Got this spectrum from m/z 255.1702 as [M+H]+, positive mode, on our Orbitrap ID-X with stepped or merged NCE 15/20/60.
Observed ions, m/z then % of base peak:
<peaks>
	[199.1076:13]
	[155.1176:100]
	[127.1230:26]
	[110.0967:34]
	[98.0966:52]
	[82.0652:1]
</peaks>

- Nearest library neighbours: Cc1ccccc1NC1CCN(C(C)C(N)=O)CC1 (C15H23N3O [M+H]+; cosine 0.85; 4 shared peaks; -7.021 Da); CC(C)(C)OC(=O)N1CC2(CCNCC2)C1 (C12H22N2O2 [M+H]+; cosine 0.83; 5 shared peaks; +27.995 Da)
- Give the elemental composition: C13H22N2O3
- Product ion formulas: 199.1076 C9H15N2O3+; 155.1176 C8H15N2O+; 127.1230 C7H15N2+; 110.0967 C7H12N+; 98.0966 C6H12N+
- Give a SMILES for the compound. CC(C)(C)OC(=O)N1CCCCC12CCNC2=O
